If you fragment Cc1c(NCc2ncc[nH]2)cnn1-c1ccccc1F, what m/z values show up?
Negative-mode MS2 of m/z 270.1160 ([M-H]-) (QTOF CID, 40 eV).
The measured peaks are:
Major [>30%]:
148.0436
Moderate [5-30%]:
75.0236 [C6H3-], 95.0300 [C6H4F-], 106.0413 [C5H4N3-], 115.0555, 116.0498, 142.0677 [C10H8N-], 143.0601 [C9H7N2-], 155.0471 [C9H5N3-]
Minor [<5%]:
163.0674 [C9H8FN2-]
Ion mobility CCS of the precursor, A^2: 166.1
